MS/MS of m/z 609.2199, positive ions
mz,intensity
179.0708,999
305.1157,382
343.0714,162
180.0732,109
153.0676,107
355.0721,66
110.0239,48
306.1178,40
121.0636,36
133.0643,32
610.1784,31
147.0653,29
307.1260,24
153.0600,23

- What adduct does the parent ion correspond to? [2M+H]+
- Write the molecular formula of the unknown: C15H16N2O5
- Precursor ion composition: C30H33N4O10+
- Can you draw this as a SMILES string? Cc1ocnc1C(=O)NC(C)c1ccc(OCC(=O)O)cc1
- Instrument: Bruker timsTOF Pro 2
- Which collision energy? stepped 20/40/60 eV
- Collision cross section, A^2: 225.8
